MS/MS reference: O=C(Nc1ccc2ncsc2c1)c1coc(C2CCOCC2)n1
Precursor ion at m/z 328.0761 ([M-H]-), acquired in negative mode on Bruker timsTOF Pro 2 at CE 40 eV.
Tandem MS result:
{"Mz": [152.0716, 328.0756, 174.9964, 187.0232, 188.0258, 245.0740, 270.0914, 176.0184, 284.0824, 136.0273, 195.0821, 252.0572, 216.1002, 106.0960],
 "rel_int": [100, 36, 31, 14, 13, 13, 13, 9, 7, 7, 6, 3, 2, 2]}
